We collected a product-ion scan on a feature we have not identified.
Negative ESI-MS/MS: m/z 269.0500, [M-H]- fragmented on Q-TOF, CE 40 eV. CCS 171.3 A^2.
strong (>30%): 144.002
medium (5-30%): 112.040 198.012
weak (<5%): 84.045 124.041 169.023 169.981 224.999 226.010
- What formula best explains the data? C12H12ClFN2O2
- Translate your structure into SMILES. CN1CC(C(=O)Nc2ccc(Cl)c(F)c2)CC1=O
